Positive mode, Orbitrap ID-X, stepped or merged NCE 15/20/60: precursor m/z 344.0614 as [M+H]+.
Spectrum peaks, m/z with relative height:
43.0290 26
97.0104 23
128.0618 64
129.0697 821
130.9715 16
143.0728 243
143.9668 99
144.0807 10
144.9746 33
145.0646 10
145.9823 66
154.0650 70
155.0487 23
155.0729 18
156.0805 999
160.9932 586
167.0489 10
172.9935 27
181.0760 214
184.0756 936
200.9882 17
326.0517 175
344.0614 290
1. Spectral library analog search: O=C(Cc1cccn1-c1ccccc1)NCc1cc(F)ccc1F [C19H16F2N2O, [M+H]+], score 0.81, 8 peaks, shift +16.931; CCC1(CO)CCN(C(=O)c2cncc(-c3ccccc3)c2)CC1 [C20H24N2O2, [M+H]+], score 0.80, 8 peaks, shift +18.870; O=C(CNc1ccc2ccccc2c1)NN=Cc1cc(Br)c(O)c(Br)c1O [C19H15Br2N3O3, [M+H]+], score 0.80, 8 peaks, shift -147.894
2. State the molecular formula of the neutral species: C17H14ClN3OS
3. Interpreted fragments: 326.0517 C17H13ClN3S+, 184.0756 C12H10NO+, 181.0760 C12H9N2+, 160.9932 C5H6ClN2S+, 156.0805 C11H10N+, 143.9668 C5H3ClNS+, 143.0728 C10H9N+, 129.0697 C10H9+
4. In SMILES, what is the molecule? c12ccccc1cccc2NCC(=O)NN=Cc1ccc(Cl)s1
